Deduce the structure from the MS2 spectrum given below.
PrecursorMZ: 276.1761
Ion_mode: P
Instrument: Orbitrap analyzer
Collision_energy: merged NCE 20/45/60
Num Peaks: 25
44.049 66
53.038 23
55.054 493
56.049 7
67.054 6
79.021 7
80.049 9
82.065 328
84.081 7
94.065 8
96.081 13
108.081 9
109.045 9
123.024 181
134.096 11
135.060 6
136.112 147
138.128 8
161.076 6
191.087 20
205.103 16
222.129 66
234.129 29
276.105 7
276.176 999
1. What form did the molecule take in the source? [M+H]+
2. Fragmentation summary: 222.129 C13H17FNO+; 136.112 C9H14N+; 123.024 C7H4FO+; 82.065 C5H8N+; 55.054 C4H7+; 44.049 C2H6N+
3. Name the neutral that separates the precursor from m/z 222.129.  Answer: C4H6
4. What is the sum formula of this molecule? C17H22FNO
5. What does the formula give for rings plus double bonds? 7
6. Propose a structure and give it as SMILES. O=C(CC1CCN(CC2CC2)CC1)c1ccc(F)cc1
